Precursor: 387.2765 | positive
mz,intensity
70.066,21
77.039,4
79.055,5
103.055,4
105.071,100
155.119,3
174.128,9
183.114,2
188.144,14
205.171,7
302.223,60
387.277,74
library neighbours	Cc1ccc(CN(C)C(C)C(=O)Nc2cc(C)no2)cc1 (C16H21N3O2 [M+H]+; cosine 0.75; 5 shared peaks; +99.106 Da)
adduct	[M+H]+
formula	C22H34N4O2
fragments	302.223 C18H28N3O+, 188.144 C13H18N+, 174.128 C12H16N+, 105.071 C8H9+, 70.066 C4H8N+
diagnostic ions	77.039 = phenyl; 70.066 = pyrrolinium (proline/pyrrolidine immonium)
name	(2S)-N2-{1-[(2-methylphenyl)methyl]piperidin-4-yl}-N1-(propan-2-yl)pyrrolidine-1,2-dicarboxamide
smiles	Cc1ccccc1CN1CCC(NC(=O)C2CCCN2C(=O)NC(C)C)CC1
instrument	Bruker timsTOF Pro 2
collision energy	stepped 20/40/60 eV
ccs	198.3
